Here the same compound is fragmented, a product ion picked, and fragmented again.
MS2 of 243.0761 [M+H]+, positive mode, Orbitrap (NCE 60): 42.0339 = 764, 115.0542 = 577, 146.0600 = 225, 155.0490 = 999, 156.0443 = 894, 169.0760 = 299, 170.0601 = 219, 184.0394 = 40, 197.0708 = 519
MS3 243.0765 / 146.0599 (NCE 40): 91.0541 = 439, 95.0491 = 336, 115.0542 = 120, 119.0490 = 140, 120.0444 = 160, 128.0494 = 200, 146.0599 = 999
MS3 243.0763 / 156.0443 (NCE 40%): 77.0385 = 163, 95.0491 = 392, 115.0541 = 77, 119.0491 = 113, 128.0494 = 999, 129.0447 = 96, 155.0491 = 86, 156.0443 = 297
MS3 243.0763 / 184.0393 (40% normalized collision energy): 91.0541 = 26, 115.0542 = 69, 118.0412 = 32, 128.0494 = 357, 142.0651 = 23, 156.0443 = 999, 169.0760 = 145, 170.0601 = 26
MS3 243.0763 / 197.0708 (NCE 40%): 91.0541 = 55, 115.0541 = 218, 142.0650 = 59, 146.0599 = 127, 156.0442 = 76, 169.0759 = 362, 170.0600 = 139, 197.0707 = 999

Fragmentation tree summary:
C13H11N2O3+, minus C2H5NO gives C11H6NO2+
C13H11N2O3+, minus CH2O2 gives C12H9N2O+
Write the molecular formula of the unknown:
C13H10N2O3
Write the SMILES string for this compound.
c1c(C(=O)O)c(-c2coc3ccccc23)nn1C
